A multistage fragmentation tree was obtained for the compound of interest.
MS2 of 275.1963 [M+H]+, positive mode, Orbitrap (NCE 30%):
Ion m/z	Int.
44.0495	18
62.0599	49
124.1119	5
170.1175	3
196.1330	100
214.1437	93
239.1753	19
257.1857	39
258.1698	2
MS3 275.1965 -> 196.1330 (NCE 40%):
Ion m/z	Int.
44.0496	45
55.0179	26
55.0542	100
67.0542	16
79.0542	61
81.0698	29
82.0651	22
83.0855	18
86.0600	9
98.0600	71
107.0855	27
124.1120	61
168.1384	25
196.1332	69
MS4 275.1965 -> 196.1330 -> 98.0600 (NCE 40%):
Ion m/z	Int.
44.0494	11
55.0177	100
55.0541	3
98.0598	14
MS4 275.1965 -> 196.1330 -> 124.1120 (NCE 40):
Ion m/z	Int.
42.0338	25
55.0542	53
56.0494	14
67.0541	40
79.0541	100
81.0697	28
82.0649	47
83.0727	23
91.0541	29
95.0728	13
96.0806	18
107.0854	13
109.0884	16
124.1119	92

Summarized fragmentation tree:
C13H27N2O4+ -(C2H9NO2)-> C11H18NO2+ -(C6H10O)-> C5H8NO+
C13H27N2O4+ -(C2H9NO2)-> C11H18NO2+ -(C3H4O2)-> C8H14N+
FORMULA	C13H26N2O4
SMILES	O=C(CCCCCCCC(=O)NCCO)NCCO
NAME	Adelmidrol
